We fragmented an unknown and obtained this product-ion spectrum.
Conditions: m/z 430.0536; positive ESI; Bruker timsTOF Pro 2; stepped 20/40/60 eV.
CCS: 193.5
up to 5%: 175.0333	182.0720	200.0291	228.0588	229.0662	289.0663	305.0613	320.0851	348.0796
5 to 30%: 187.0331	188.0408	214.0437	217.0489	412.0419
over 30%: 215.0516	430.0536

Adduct [M+H]+ -> M = 430.0536 - 1.0073 = 429.0463 Da
Of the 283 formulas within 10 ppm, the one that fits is C19H15N3O5S2 (+2.4 ppm, RDBE 14).
Fragment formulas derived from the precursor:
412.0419 C19H14N3O4S2+, loss of water (H2O)
214.0437 C11H8N3S+, loss of C8H8O5S
Pieces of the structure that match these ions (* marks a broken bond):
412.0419 *C(=O)c1ccc(OC)c(S(=O)(=O)Nc2ccc(-c3cn4ccsc4n3)cc2)c1
214.0437 *Nc1ccc(-c2cn3ccsc3n2)cc1
The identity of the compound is COc1ccc(C(=O)O)cc1S(=O)(=O)Nc1ccc(-c2cn3ccsc3n2)cc1, formula C19H15N3O5S2.
Caveat: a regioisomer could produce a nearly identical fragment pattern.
